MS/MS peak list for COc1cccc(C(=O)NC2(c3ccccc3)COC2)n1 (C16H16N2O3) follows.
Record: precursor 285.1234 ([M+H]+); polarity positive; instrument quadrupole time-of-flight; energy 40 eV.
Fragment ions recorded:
77.0393 15 [C6H5+]
79.0549 15 [C6H7+]
91.0548 11 [C7H7+]
93.0214 20 [C5H3NO+]
103.0549 21 [C8H7+]
105.0704 40 [C8H9+]
108.0448 100 [C6H6NO+]
115.0547 14 [C9H7+]
CCS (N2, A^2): 162.3
